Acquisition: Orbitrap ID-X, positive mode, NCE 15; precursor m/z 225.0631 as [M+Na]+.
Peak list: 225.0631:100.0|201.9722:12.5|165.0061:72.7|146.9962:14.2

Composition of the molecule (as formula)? C11H10N2O2. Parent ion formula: C11H10N2NaO2+. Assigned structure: Cc1cn(-c2ccccc2)nc1C(=O)O.
